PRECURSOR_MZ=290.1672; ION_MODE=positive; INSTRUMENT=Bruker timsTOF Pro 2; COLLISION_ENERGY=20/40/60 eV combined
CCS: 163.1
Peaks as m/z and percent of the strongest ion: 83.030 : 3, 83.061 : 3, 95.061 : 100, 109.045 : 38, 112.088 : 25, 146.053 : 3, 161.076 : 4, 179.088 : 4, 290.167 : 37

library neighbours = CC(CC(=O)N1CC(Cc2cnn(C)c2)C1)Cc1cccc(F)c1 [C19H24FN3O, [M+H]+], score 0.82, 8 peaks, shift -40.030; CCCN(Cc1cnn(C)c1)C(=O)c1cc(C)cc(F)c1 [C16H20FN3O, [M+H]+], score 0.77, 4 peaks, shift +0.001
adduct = [M+H]+
formula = C16H20FN3O
smiles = Cc1c[nH]c(CNC(=O)CC(C)Cc2cccc(F)c2)n1
